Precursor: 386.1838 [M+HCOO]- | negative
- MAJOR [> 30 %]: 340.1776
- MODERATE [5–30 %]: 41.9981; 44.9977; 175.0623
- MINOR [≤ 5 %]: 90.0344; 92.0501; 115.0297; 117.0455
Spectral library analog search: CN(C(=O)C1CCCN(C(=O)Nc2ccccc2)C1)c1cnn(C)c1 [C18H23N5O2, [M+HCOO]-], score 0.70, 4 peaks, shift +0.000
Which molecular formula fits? C18H23N5O2
What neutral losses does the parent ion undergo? CH2O2 (formic acid from the adduct) to 340.1776
Which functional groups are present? amide, lactam, benzene ring
2D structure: Cn1nnc2cc(C(=O)NC3CC(=O)N(C4CCCCC4)C3)ccc21
Instrument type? Orbitrap ID-X, MSn scans merged into one pseudo-MS2
Energy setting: NCE 15/20/40/60 merged
